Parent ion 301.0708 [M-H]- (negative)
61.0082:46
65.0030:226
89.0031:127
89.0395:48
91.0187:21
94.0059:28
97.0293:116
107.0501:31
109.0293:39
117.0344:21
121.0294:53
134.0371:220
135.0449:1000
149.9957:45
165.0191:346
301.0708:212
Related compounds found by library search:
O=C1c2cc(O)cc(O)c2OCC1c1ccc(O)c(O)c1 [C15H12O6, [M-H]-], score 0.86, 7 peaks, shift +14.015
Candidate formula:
C16H14O6
How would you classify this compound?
Flavonoids / O-methylated flavonoids
NPClassifier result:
Shikimates and Phenylpropanoids / Flavonoids / Flavanones
Propose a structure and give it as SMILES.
COc1cc(O)c2c(c1)OC(c1cc(O)cc(O)c1)CC2=O
Proposed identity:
Blumeatin
Where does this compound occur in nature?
Vitex agnus-castus, Dodonaea viscosa
Instrument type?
Orbitrap ID-X, MSn scans merged into one pseudo-MS2
Which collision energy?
NCE 20/30/40/60 merged
